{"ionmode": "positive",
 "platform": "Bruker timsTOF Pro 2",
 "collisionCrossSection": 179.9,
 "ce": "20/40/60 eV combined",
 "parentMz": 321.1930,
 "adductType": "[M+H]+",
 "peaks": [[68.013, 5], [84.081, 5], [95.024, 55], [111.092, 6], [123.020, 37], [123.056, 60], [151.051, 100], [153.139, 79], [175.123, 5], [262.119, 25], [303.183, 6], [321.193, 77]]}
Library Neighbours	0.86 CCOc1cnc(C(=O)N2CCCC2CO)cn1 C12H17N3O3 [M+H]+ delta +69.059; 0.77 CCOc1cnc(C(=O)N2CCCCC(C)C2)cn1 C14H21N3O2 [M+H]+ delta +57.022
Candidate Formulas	C16H24N4O3 (+2.8 ppm), C16H27ClF2N2 (+8.2 ppm), C13H25F5N2O (-9.3 ppm); 19 CHNOPSFCl formulas within 10 ppm
Formula	C16H24N4O3
Precursor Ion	C16H25N4O3+
Fragments	153.139 C9H17N2+; 151.051 C7H7N2O2+; 123.056 C6H7N2O+
Diagnostic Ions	84.081 = tetrahydropyridinium (piperidine type)
Rdbe	7
Smiles	CCCNC(=O)C1CCCN(C(=O)c2cnc(OCC)cn2)C1
